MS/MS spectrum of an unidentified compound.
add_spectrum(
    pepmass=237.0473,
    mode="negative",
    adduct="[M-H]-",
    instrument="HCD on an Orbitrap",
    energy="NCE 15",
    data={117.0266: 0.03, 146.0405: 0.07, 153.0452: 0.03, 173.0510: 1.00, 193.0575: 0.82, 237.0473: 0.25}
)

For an [M-H]- ion, the uncharged species has mass 237.0473 + 1.0073 = 238.0546 Da.
Q: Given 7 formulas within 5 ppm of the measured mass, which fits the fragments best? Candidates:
C6H9ClF2N6 +0.2 ppm, 58%
C8H15ClN2O2S +1.3 ppm, 51%
C14H7FN2O +1.4 ppm, 57%
C11H8F2N2O2 -3.4 ppm, 100%
m/z 193.0575: C10H7F2N2- (C11H8F2N2O2); unassigned (C6H9ClF2N6).
Scoring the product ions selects C11H8F2N2O2 (mass error -3.4 ppm, RDBE 8).
The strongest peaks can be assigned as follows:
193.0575 C10H7F2N2-, loss of carbon dioxide (CO2)
173.0510 C10H6FN2-, loss of CHFO2
Q: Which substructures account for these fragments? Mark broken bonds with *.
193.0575 *c1cnn(-c2ccccc2)c1C(F)F
Match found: C11H8F2N2O2 / O=C(O)c1cnn(-c2ccccc2)c1C(F)F
Be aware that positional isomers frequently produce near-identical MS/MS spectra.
